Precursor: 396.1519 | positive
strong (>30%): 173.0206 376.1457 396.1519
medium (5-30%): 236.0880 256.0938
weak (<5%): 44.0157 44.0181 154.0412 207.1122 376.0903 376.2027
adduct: [M+H]+
candidate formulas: C13H22FN5O8 (-1.6 ppm), C14H29ClF2NO5P (+1.6 ppm), C12H25F4N5OS2 (+2.4 ppm), C19H20F3N3O3 (-2.7 ppm), C17H22FN5O3S (+4.8 ppm); 66 CHNOPSFCl formulas within 5 ppm
formula: C19H20F3N3O3
precursor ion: C19H21F3N3O3+
fragments: 376.1457 C19H20F2N3O3+, 236.0880 C13H12F2NO+, 173.0206 C8H4F3O+
smiles: FC(F)(F)c1ccccc1C(=O)N1CCC(N2CC(=O)N(C3CC3)C2=O)CC1
instrument: Orbitrap ID-X
collision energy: NCE 20
